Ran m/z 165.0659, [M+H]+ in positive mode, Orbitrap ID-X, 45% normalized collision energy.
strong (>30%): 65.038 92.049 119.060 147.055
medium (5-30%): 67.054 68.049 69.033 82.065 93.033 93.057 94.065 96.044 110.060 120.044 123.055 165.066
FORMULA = C8H8N2O2
SMILES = C1CC1c1ncncc1C(=O)O
